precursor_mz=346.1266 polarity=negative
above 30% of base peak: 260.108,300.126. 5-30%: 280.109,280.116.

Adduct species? [M+HCOO]-. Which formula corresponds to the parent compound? C15H18F3NO2. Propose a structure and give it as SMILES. Cc1ccccc1C1CC(NC(=O)COCC(F)(F)F)C1. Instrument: Bruker timsTOF Pro 2. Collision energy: 20 eV. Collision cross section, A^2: 191.2.
